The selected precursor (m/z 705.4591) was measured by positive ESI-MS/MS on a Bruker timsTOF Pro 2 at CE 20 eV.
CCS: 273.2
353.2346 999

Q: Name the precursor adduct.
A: [2M+H]+
Q: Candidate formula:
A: C21H28N4O
